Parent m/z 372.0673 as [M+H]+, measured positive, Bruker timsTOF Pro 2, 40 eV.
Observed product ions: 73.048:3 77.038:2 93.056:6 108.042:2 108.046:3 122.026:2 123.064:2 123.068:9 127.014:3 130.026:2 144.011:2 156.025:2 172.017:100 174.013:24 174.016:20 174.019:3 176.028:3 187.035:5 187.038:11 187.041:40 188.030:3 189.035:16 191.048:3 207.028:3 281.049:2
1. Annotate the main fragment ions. 187.041 C8H11O3S+; 172.017 C7H7ClNO2+; 123.068 C7H9NO+
2. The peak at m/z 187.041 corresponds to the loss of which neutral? C8H8ClNO2
3. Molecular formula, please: C16H18ClNO5S
4. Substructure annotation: methoxy, aniline nitrogen, sulfonamide, benzene ring, aryl chloride
5. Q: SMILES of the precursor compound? COc1cc(NS(=O)(=O)c2cc(C)ccc2OC)c(OC)cc1Cl
